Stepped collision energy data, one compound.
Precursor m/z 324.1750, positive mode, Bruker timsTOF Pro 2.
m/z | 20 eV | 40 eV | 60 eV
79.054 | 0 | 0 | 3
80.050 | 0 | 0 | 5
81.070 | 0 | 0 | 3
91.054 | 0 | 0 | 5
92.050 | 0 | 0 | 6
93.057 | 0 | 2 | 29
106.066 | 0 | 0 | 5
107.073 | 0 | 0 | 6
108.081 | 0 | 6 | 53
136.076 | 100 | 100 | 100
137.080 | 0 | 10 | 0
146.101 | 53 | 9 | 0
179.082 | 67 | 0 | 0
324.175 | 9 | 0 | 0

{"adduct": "[M+H]+", "fragments": "179.082 C9H11N2O2+; 146.101 C7H16NS+; 136.076 C8H10NO+; 108.081 C7H10N+; 93.057 C6H7N+", "formula": "C16H25N3O2S", "smiles": "Cc1cc(C)c(CNC(=O)N2CCSC(C(C)C)C2)c(=O)[nH]1", "name": "N-[(4,6-dimethyl-2-oxo-1,2-dihydropyridin-3-yl)methyl]-2-(propan-2-yl)thiomorpholine-4-carboxamide"}
